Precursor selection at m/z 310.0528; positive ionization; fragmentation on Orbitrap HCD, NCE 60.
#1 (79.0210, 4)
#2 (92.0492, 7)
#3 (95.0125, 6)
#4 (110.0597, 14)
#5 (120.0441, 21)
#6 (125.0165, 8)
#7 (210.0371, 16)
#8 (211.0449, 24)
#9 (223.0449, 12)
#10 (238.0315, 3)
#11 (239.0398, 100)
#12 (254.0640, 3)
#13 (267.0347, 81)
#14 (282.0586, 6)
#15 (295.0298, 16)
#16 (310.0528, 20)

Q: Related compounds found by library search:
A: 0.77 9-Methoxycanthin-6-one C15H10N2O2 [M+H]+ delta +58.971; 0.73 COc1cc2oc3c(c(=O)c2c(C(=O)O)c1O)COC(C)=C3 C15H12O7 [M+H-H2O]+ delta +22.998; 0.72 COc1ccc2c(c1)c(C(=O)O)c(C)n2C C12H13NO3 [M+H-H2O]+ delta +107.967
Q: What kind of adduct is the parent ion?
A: [M+H]+
Q: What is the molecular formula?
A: C17H11NO3S
Q: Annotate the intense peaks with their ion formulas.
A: 295.0298 C16H9NO3S+; 282.0586 C16H12NO2S+; 267.0347 C15H9NO2S+
Q: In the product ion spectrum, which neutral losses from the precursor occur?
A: CH3 (a methyl radical) to 295.0298; CO (carbon monoxide) to 282.0586
Q: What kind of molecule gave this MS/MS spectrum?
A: Coumarins and derivatives
Q: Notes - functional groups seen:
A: methoxy, benzene ring, thiazole
Q: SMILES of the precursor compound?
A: c1(-c2nc3ccccc3s2)cc2cc(OC)ccc2oc1=O
